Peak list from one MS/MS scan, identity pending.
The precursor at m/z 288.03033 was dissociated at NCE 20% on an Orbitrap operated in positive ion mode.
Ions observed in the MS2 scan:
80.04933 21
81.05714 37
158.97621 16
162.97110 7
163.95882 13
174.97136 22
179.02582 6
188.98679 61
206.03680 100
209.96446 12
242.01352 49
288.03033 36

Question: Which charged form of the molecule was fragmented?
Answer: [M+H]+
Question: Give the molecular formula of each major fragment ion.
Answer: 188.98679 C8H7Cl2O+, 174.97136 C7H5Cl2O+, 162.97110 C6H5Cl2O+, 158.97621 C7H5Cl2+
Question: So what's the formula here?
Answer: C11H11Cl2N3O2
Question: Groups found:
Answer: alcohol, benzene ring, aryl chloride
Question: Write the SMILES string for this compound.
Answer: OCc1cn(CCOc2c(Cl)cccc2Cl)nn1
